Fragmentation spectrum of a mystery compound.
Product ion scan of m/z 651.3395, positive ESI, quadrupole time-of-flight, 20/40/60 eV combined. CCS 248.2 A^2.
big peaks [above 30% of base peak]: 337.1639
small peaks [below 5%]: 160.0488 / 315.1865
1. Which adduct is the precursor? [2M+Na]+
2. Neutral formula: C17H22N4O2
3. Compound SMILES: Cn1ccnc1CNC(=O)N1CCOC(Cc2ccccc2)C1
4. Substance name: 2-benzyl-N-[(1-methyl-1H-imidazol-2-yl)methyl]morpholine-4-carboxamide
